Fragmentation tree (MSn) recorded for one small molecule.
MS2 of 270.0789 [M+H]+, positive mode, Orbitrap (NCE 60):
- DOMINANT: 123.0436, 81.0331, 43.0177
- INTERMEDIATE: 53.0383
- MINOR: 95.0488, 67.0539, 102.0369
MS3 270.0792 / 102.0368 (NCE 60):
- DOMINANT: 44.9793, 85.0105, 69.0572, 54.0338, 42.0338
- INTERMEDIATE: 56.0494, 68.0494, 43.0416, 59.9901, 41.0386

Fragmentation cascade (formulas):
C12H16NO4S+, minus C8H8O4 gives C4H8NS+
{"formula": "C12H15NO4S", "smiles": "Cc1cc(C(=O)NC2(C(=O)O)CCSC2)c(C)o1"}
